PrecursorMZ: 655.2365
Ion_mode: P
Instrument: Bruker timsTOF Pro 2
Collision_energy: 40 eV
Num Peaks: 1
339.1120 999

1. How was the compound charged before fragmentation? [2M+Na]+
2. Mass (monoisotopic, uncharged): 316.1223
3. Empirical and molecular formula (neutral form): C17H17FN2O3
4. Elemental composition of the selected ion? C34H34F2N4NaO6+
5. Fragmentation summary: 339.1120 C17H17FN2NaO3+
